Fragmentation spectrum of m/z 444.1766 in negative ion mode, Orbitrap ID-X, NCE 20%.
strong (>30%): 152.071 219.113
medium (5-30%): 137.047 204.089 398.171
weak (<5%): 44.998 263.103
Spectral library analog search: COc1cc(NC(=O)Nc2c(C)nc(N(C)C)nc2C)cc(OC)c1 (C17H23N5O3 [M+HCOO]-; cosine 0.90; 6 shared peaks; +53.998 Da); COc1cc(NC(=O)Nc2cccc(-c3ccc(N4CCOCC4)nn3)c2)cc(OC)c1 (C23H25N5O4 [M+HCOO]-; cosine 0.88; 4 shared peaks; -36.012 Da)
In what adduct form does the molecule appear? [M+HCOO]-
Candidate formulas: C22H26FN3OS (+0.8 ppm), C15H34N3O3PS2 (+1.2 ppm), C21H25N3O5 (-2.6 ppm), C25H25N3S (+3.7 ppm); 47 CHNOPSFCl formulas within 5 ppm
Neutral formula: C21H25N3O5
What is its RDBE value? 11
What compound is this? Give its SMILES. CN1C(=O)C(C)(C)COc2ccc(NC(=O)Nc3cccc(OC)c3OC)cc21
